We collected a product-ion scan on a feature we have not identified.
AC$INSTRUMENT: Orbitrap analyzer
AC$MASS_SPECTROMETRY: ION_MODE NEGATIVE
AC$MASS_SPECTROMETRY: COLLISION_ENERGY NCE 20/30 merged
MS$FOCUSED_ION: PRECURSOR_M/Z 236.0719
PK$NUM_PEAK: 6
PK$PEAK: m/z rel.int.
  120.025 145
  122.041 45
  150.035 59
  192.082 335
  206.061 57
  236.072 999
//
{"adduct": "[M-H]-", "neutral_mass": "237.0801", "precursor_ion": "C12H11FNO3-", "fragments": "206.061 C11H9FNO2-; 192.082 C11H11FNO-; 122.041 C7H5FN-; 120.025 C7H3FN-", "neutral_losses": "CH2O (formaldehyde) to 206.061, CO2 (carbon dioxide) to 192.082", "formula": "C12H12FNO3", "rdbe": "7", "groups": "carboxylic acid; lactam; benzene ring; aryl fluoride", "smiles": "O=C(O)C1CC(=O)N(Cc2ccccc2F)C1"}
